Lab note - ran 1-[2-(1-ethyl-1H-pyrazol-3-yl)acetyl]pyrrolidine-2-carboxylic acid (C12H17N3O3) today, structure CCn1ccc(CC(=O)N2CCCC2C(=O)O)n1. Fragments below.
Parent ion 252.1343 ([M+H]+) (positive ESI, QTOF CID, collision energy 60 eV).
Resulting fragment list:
MAJOR (>30%): 81.0453 | MODERATE (5-30%): 70.0658	109.0763
CCS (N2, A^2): 156.7
